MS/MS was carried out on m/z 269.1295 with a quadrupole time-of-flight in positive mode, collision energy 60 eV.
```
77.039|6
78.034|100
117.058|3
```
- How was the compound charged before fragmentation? [M+H]+
- Which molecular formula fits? C16H16N2O2
- Connectivity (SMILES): O=C(c1ccccn1)N(c1ccccc1)C1CCOC1
- What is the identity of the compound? N-(oxolan-3-yl)-N-phenylpyridine-2-carboxamide
